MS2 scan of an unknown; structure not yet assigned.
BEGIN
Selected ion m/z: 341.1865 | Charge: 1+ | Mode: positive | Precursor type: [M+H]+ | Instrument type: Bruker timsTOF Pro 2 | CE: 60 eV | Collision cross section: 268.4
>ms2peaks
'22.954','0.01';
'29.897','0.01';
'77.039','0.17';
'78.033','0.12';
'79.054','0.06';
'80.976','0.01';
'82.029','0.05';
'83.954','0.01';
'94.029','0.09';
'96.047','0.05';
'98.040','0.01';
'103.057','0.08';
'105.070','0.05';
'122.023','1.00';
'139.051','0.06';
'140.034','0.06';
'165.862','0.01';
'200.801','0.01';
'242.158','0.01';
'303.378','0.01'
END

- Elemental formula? C20H24N2O3
- Output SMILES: C(CNC(=O)c1ccc(OC(C)c2ccccc2)nc1)C1CCCO1
